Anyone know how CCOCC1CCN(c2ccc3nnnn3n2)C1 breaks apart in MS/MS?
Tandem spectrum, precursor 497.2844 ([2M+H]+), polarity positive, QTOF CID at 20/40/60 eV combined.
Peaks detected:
{167.1157, 225}|{193.1356, 225}|{249.1488, 999}
